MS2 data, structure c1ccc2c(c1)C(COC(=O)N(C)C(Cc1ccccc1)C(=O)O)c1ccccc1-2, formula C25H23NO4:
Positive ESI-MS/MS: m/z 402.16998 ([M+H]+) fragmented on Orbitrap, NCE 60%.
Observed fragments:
179.08556 100
178.07782 51
134.09624 58
119.07269 8
105.06956 2
103.05397 3
